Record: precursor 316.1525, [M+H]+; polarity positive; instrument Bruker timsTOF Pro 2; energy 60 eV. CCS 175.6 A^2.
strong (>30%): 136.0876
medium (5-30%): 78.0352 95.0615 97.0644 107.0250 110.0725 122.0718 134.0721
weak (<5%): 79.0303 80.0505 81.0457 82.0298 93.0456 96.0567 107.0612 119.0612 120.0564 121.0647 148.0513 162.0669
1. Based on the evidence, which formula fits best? C14H17N7O2
2. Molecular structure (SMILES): Cc1nnc2n1CC(Nc1c(C#N)c(=O)n(C)c(=O)n1C)CC2
